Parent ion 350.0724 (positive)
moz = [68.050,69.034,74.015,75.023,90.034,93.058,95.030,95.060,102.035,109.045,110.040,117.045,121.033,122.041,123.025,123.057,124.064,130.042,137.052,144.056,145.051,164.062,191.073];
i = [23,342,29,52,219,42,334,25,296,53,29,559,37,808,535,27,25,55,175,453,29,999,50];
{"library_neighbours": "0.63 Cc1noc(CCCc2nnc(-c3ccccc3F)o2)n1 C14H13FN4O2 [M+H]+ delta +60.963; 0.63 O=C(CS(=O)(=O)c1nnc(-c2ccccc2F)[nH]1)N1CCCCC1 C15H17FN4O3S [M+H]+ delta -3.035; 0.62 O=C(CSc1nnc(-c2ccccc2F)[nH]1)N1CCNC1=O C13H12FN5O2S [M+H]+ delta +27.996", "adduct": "[M+H]+", "formula": "C14H12FN5O3S", "fragments": "164.062 C8H7FN3+, 144.056 C8H6N3+, 95.030 C6H4F+", "rdbe": "11", "groups": "sulfone, benzene ring, aryl fluoride", "smiles": "[nH]1c(-c2ccccc2F)nnc1S(=O)(=O)Cc1noc(C2CC2)n1", "instrument": "Bruker timsTOF Pro 2", "collision_energy": "60 eV", "ccs": "176.8"}
